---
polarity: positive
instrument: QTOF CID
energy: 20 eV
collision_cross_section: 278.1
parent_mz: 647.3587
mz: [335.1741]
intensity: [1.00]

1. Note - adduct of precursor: [2M+Na]+
2. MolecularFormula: C19H24N2O2
